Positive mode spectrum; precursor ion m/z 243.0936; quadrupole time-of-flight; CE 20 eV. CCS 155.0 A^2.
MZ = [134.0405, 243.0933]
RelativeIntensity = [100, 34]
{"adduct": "[M+H]+", "formula": "C14H11FN2O", "precursor_ion": "C14H12FN2O+", "smiles": "Cc1cccn(Cc2ccc(C#N)cc2F)c1=O"}
